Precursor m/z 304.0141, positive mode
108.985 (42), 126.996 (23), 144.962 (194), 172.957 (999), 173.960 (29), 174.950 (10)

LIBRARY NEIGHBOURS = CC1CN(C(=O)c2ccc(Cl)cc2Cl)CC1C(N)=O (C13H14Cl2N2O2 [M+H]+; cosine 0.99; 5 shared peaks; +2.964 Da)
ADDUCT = [M+H]+
FORMULA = C12H11Cl2NO4
FRAGMENTS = 172.957 C7H3Cl2O+; 144.962 C6H3Cl2+; 108.985 C6H2Cl+
SMILES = O=C(O)C1COCCN1C(=O)c1cc(Cl)ccc1Cl
INSTRUMENT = Bruker timsTOF Pro 2
COLLISION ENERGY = 40 eV
CCS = 160.9
